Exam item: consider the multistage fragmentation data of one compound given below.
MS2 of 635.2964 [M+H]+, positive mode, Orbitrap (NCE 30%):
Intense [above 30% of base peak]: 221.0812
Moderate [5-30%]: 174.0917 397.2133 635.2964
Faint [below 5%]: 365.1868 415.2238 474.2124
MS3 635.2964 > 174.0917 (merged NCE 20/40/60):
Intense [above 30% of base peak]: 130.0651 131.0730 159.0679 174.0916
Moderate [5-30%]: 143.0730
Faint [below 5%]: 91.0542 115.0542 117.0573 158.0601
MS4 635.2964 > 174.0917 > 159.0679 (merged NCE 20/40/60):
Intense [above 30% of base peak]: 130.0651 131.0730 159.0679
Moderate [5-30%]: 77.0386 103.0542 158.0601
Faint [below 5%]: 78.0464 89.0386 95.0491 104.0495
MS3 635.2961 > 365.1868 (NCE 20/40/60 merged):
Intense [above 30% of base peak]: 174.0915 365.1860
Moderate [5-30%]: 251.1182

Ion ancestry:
C35H43N2O9+ -(C24H31NO8)-> C11H12NO+ -(CH3)-> C10H9NO+
C35H43N2O9+ -(C13H18O6)-> C22H25N2O3+
formula: C35H42N2O9
np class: Alkaloids > Tryptophan alkaloids > Yohimbine-like alkaloids
smiles: COC(=O)C1C2CC3c4[nH]c5cc(OC)ccc5c4CCN3CC2CC(OC(=O)C=Cc2cc(OC)c(OC)c(OC)c2)C1OC
name: rescinnamine
